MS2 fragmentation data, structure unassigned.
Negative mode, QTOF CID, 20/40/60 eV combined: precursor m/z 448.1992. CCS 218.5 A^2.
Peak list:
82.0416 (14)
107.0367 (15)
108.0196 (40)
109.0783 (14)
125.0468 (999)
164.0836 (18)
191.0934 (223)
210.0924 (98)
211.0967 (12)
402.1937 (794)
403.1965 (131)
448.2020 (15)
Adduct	[M+HCOO]-
Neutral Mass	403.2008
Precursor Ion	C24H26N5O4-
Formula	C23H25N5O2
Groups	amide; aniline nitrogen; benzene ring; piperidine; imidazole
Smiles	NC(=O)c1ncn(C2CCN(C(=O)C3CC3c3ccc4ccccc4c3)CC2)c1N
